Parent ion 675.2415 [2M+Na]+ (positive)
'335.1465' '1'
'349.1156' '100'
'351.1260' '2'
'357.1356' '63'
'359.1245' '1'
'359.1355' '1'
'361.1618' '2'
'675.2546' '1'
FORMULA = C18H18N2O4
PRECURSOR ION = C36H36N4NaO8+
FRAGMENTS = 349.1156 C18H18N2NaO4+
RDBE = 11
INSTRUMENT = Bruker timsTOF Pro 2
COLLISION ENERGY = 20 eV
CCS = 253.7
